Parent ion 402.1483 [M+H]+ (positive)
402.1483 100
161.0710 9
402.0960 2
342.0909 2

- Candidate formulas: C20H23N3O4S (+0.2 ppm), C18H28NO5PS (-3.9 ppm), C26H18F3N (+4.7 ppm); 69 CHNOPSFCl formulas within 5 ppm
- Elemental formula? C20H23N3O4S
- Key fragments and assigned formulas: 161.0710 C9H9N2O+
- Please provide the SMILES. Cn1nccc1-c1ccc(CNC(=O)Cc2ccc(S(=O)(=O)C(C)C)cc2)o1
- Instrument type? Orbitrap ID-X
- Which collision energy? NCE 20
